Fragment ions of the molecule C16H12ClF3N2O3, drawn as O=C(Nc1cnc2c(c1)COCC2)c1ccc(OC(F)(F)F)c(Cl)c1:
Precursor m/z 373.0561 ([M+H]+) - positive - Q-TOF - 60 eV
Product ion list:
s (above 30% of base peak): m/z 93.058 122.061 128.991 222.978
m (5-30%): m/z 77.040 94.066 108.985 120.069 121.076 147.056 156.997 194.983 288.041 343.047
w (below 5%): m/z 104.050 150.080
CCS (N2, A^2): 187.4
